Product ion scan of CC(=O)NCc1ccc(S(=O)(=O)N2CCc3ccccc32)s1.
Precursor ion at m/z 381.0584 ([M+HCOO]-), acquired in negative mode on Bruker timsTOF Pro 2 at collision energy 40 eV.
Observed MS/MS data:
STRONG: 118.067
MEDIUM: 145.950; 152.018; 154.035; 264.017
WEAK: 116.051; 335.054
Collision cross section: 177.6
